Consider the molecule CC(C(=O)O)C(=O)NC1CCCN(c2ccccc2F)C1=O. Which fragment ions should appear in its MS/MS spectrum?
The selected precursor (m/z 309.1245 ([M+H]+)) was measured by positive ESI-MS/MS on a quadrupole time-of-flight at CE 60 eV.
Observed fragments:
strong (>30%): 122.041 164.088
medium (5-30%): 70.066 83.014 95.030 102.034 124.057 136.056 148.057 162.072
weak (<5%): 77.040 149.063
